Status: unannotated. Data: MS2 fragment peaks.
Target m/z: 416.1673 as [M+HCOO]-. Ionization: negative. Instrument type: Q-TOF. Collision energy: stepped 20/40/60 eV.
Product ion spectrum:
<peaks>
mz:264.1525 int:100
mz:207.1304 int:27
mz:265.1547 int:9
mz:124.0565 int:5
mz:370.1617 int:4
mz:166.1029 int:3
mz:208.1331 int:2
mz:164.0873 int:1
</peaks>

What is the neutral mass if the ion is [M+HCOO]-? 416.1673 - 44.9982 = 371.1691 Da.
Mass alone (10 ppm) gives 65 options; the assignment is C17H26FN3O3S, error +3.2 ppm, RDBE 6.
Can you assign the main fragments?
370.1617 C17H25FN3O3S-, loss of formic acid from the adduct (CH2O2)
264.1525 C14H19FN3O-, loss of C4H8O4S
207.1304 C12H16FN2-, loss of C6H11NO5S
166.1029 C10H13FN-, loss of C8H14N2O5S
124.0565 C7H7FN-, loss of C11H20N2O5S
Which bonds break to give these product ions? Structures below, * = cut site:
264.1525 *N(C)C(=O)NC1CCCN(c2ccc(F)cc2C)C1
207.1304 *NC1CCCN(c2ccc(F)cc2C)C1
124.0565 *N(*)c1ccc(F)cc1C
The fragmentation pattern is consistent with c1(F)ccc(N2CCCC(NC(=O)N(C)CCS(C)(=O)=O)C2)c(C)c1, formula C17H26FN3O3S.
